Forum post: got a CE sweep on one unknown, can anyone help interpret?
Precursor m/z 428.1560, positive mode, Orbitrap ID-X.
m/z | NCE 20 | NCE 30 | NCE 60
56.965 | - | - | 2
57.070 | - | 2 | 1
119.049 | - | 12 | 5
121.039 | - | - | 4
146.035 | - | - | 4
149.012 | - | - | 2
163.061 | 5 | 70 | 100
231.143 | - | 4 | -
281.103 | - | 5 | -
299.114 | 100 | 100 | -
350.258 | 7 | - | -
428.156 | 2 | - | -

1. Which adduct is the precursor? [M+H]+
2. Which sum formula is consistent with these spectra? C20H21N5O6
3. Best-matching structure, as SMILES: c1cc(C(=O)NC(CCC(=O)O)C(=O)O)ccc1CCc1c[nH]c2[nH]c(N)nc(=O)c12
